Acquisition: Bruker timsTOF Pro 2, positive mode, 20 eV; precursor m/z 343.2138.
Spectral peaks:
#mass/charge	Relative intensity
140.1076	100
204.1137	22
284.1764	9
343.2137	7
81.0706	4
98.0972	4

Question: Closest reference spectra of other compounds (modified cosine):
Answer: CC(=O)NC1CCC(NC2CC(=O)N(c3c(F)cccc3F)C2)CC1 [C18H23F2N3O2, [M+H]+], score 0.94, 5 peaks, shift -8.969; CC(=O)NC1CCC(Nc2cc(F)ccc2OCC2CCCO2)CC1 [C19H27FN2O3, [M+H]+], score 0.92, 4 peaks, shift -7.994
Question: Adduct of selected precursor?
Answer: [M+H]+
Question: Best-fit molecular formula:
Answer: C19H26N4O2
Question: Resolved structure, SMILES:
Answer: CCc1noc(-c2ccc(C)c(NC3CCC(NC(C)=O)CC3)c2)n1
